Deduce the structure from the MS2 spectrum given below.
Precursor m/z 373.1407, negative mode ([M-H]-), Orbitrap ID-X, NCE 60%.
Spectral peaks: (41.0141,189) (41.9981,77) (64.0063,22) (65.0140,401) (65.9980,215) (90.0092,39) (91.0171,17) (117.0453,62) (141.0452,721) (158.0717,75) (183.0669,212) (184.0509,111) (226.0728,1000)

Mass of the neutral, [M-H]- basis: 373.1407 + 1.0073 = 374.1480 Da
Mass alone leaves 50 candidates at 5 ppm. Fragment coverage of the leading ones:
C15H19ClN10 -0.8 ppm, 91%
C20H18N6O2 -3.1 ppm, 100%
C11H20FN10O2P -3.4 ppm, 100%
C12H20ClFN10O -3.8 ppm, 90%
Parsimony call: C20H18N6O2 (-3.1 ppm, RDBE 15) beats C11H20FN10O2P, which covers the fragments equally but needs more heteroatom kinds.
My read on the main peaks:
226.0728 C11H8N5O-, loss of C9H9NO
183.0669 C10H7N4-, loss of C10H10N2O2
65.9980 C3NO-, loss of C17H17N5O
65.0140 C3HN2-, loss of C17H16N4O2
41.9981 CNO-, loss of C19H17N5O; cyanate
The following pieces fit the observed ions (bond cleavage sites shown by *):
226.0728 *Nc1nc2c(cnn2-c2ccccc2)c(=O)[nH]1
Record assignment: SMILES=NC(=O)CC(Nc1nc2c(cnn2-c2ccccc2)c(=O)[nH]1)c1ccccc1; formula=C20H18N6O2
